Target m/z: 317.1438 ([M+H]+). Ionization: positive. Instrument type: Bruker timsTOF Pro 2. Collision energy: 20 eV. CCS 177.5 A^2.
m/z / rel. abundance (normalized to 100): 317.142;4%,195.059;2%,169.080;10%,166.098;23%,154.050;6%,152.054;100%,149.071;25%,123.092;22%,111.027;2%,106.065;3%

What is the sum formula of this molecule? C16H20N4OS. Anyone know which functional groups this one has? urea; pyridine; thiazole. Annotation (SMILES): N(CCc1ccccn1)C(=O)NC1CCCc2nc(C)sc21.
